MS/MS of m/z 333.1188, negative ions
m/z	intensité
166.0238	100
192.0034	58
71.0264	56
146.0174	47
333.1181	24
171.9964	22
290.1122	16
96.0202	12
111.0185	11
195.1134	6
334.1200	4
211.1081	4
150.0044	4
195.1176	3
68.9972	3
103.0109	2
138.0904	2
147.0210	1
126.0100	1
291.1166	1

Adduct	[M-H]-
Candidate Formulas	C13H17F3N4O3 (+2.4 ppm), C10H24ClFN4O3S (+5.7 ppm), C21H16F2N2 (-6.2 ppm), C19H15FN4O (+9.2 ppm), C15H20F2O6 (+9.8 ppm); 66 CHNOPSFCl formulas within 10 ppm
Formula	C13H17F3N4O3
Fragments	192.0034 C5HF3N3O2-, 171.9964 C5F2N3O2-, 166.0238 C4H3F3N3O-, 146.0174 C4H2F2N3O-, 71.0264 C2H3N2O-
Smiles	O=C(NCc1nc(C(F)(F)F)no1)NC1CCC2(CC1)COC2
Instrument	Bruker timsTOF Pro 2
Collision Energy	stepped 20/40/60 eV
Ccs	169.7
